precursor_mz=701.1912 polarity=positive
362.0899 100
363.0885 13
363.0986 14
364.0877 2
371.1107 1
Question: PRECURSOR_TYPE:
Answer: [2M+Na]+
Question: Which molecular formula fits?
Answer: C21H13N3O2
Question: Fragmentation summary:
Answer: 362.0899 C21H13N3NaO2+
Question: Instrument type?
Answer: Bruker timsTOF Pro 2
Question: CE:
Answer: 40 eV
Question: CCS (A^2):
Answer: 252.4
